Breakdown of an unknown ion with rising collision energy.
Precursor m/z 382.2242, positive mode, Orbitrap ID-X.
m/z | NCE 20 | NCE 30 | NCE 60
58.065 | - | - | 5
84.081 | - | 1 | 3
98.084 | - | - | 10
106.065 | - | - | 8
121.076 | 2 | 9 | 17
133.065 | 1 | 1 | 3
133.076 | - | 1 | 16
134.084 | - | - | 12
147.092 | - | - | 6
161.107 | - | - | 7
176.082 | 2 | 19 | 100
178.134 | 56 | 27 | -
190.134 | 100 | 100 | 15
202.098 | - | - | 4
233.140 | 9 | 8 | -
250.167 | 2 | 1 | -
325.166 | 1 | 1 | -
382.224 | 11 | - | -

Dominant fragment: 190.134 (C11H16N3+) at low energy, 176.082 (C9H10N3O+) at high energy.
- Anyone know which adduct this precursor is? [M+H]+
- What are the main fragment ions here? 190.134 C11H16N3+; 178.134 C10H16N3+; 176.082 C9H10N3O+; 134.084 C8H10N2+; 133.076 C8H9N2+; 121.076 C7H9N2+
- Candidate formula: C21H27N5O2
- What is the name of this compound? 3-(2-hydroxy-2,3-dihydro-1H-inden-1-yl)-1-{[6-(4-methylpiperazin-1-yl)pyridin-3-yl]methyl}urea
- Please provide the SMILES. CN1CCN(c2ccc(CNC(=O)NC3c4ccccc4CC3O)cn2)CC1
